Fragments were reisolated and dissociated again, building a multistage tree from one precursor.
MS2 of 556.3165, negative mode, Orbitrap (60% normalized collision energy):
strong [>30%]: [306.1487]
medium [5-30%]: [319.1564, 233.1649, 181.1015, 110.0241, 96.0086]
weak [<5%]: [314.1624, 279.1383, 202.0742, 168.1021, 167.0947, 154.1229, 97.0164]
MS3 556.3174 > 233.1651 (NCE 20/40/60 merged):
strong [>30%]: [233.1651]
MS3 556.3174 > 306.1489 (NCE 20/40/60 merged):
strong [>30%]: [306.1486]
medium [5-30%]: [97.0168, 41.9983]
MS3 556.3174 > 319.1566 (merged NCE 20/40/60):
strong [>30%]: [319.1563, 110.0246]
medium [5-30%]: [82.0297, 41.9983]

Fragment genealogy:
C34H42N3O4- -(C20H21NO3)-> C14H21N2O-
C34H42N3O4- -(C14H22N2O2)-> C20H20NO2-
- By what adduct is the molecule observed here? [M-H]-
- Identify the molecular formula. C34H43N3O4
- What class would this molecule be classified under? Organic acids and derivatives > Carboxylic acids and derivatives > Amino acids, peptides, and analogues
- Translate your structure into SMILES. Cc1cc(CCCC(CC(=O)NO)C(=O)NC(C(=O)NC(C)c2ccccc2)C(C)(C)C)ccc1-c1ccccc1
